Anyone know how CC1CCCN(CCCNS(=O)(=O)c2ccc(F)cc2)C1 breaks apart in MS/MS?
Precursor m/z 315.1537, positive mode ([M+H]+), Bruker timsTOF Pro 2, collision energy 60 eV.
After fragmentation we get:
picco 69.0700 int. 4
picco 74.0152 int. 4
picco 75.0230 int. 10
picco 84.0808 int. 3
picco 95.0292 int. 100
picco 98.0966 int. 4
picco 100.1128 int. 2
picco 112.1123 int. 39
picco 123.0354 int. 6
picco 124.1125 int. 5
picco 158.9914 int. 14
